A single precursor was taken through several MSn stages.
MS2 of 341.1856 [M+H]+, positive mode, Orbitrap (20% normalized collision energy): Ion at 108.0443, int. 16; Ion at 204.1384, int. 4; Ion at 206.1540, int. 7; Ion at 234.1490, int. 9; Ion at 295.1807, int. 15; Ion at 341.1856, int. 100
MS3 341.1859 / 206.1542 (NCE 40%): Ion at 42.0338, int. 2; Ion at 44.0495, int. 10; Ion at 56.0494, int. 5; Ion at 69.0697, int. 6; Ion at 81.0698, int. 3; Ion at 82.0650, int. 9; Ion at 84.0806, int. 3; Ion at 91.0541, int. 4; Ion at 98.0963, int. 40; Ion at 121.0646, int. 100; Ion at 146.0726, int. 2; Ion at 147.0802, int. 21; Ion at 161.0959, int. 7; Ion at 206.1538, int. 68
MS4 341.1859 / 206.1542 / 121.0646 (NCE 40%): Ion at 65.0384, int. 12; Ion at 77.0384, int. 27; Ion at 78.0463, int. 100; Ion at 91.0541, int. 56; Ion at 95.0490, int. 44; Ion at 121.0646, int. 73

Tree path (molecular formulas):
C20H25N2O3+, minus C7H5NO2 gives C13H20NO+, minus C5H11N gives C8H9O+
Molecular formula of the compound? C20H24N2O3
Identify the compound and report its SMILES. COc1ccc(CC2CCN(C(=O)C(O)c3cccnc3)CC2)cc1
